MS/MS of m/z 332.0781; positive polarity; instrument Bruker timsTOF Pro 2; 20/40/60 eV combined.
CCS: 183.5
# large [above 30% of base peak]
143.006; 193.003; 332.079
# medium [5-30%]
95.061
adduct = [M+H]+
formula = C14H13ClF3N3O
fragments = 193.003 C8H5ClF3+
groups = amide; benzene ring; pyrazole; trifluoromethyl; aryl chloride
smiles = Cn1cc(CC(=O)NC(c2ccc(Cl)cc2)C(F)(F)F)cn1
